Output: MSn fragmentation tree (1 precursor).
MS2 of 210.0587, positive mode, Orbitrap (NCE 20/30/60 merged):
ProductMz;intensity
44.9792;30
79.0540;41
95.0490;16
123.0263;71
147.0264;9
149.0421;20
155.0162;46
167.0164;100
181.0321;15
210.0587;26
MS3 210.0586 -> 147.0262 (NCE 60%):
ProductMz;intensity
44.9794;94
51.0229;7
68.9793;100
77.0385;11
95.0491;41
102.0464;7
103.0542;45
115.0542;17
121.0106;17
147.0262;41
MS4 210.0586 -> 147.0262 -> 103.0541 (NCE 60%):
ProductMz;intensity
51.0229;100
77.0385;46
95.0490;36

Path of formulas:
C10H12NO2S+ -(CH5NO2)-> C9H7S+ -(CS)-> C8H7+
ADDUCT	[M+H]+
FORMULA	C10H11NO2S
SMILES	O=C(O)c1cc2c(s1)CN(C1CC1)C2
